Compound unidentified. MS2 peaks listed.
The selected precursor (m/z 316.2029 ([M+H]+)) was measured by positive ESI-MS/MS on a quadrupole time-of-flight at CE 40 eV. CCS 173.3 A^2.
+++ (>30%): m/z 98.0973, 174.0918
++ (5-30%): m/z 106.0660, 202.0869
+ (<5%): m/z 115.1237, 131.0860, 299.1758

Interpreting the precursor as [M+H]+ gives M = 316.2029 - 1.0073, i.e. 315.1956 Da.
Formula: C18H25N3O2, +3.0 ppm, RDBE 8 (one of 19 candidates at 10 ppm).
So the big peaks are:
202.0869 C12H12NO2+, loss of C6H14N2
174.0918 C11H12NO+, loss of C7H14N2O
131.0860 C10H11+, loss of C8H15N3O2
106.0660 C7H8N+, loss of C11H18N2O2
98.0973 C6H12N+, loss of C12H14N2O2
Taken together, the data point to CC1CC(N)CCN1C(=O)Cc1ccc(N2CCCC2=O)cc1 (C18H25N3O2).
Alternative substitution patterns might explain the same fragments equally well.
